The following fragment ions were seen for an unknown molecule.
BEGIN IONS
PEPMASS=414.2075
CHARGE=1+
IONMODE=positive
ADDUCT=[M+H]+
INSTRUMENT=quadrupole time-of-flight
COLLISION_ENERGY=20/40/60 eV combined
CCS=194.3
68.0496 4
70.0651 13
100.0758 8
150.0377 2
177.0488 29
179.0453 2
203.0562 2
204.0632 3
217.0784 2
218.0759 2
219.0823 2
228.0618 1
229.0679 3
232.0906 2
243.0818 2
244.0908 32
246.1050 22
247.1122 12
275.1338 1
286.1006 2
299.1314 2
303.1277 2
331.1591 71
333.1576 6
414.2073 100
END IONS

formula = C20H27N7OS
smiles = N1(Cc2nc(N3CCCC3c3nncn3C)c3c(C)c(C)sc3n2)CCOCC1
